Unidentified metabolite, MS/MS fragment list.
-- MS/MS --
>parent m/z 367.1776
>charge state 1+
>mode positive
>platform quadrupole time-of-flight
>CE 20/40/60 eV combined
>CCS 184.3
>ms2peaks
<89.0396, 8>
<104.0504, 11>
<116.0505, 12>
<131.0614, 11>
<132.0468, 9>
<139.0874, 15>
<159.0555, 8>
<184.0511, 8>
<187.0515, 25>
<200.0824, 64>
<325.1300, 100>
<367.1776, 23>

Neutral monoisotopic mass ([M+H]+): 367.1776 - 1.0073 = 366.1703 Da
A 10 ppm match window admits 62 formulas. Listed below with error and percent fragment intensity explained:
C18H27N2O4P -1.4 ppm, 100%
C20H22N4O3 +3.1 ppm, 100%
C15H23ClN8O +5.4 ppm, 97%
C14H23N8O2P +5.9 ppm, 100%
Candidate C20H22N4O3 preferred (+3.1 ppm, RDBE 12); candidates such as C18H27N2O4P achieve the same coverage only with more heteroatom kinds.
Can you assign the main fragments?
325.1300 C17H17N4O3+, loss of propene (C3H6)
200.0824 C11H10N3O+, loss of C9H13NO2
187.0515 C10H7N2O2+, loss of C10H16N2O
139.0874 C7H11N2O+, loss of C13H12N2O2
131.0614 C8H7N2+, loss of C12H16N2O3
The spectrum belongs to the C20H22N4O3 compound CCCc1noc2nc(C3CC3)cc(C(=O)N(C)c3ncccc3OC)c12.
